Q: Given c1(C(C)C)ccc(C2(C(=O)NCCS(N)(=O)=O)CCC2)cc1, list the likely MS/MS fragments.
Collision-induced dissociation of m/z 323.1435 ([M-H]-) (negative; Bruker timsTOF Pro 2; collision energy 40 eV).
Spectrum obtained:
> 30 % | 79.982 [H2NO2S-]
5–30 % | 61.972 [NOS-]	78.974 [HNO2S-]	93.997 [CH4NO2S-]	105.997 [C2H4NO2S-]
≤ 5 % | 63.964 [O2S-]
CCS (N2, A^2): 185.2
